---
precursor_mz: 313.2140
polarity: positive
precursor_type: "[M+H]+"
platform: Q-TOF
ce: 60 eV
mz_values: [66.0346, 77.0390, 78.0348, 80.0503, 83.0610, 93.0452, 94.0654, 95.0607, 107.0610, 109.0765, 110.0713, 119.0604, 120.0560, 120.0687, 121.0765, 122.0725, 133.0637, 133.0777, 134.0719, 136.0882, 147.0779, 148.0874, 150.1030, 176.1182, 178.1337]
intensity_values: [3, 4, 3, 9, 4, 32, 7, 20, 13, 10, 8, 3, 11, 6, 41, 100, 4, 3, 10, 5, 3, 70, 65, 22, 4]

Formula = C17H24N6
Groups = aniline nitrogen, pyrimidine
Smiles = CCc1nc(C)cc(N2CCCN(c3ccc(C)nn3)CC2)n1
Name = 1-(2-ethyl-6-methylpyrimidin-4-yl)-4-(6-methylpyridazin-3-yl)-1,4-diazepane
